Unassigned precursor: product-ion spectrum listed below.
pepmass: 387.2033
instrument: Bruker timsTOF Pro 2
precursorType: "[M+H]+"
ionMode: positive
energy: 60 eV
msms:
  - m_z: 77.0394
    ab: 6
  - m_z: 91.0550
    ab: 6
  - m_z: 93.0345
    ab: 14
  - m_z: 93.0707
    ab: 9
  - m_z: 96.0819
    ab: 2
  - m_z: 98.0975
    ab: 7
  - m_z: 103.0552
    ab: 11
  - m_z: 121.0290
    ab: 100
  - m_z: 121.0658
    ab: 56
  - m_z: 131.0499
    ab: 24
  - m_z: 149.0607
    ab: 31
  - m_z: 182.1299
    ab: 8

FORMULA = C20H26N4O4
SMILES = CCOc1ccccc1C(=O)NCC(=O)N1CCC(C)(c2nc(C)no2)CC1
